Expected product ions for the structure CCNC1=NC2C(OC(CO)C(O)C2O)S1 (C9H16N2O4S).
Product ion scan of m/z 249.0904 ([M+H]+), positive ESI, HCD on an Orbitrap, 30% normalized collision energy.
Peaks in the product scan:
x: 71.049 height: 36
x: 72.044 height: 37
x: 84.044 height: 70
x: 88.022 height: 71
x: 96.044 height: 76
x: 97.028 height: 30
x: 98.060 height: 28
x: 99.044 height: 67
x: 101.023 height: 27
x: 109.028 height: 55
x: 126.055 height: 59
x: 129.048 height: 123
x: 141.048 height: 28
x: 143.064 height: 34
x: 144.066 height: 328
x: 157.043 height: 984
x: 171.059 height: 1000
x: 231.080 height: 566
x: 249.091 height: 431
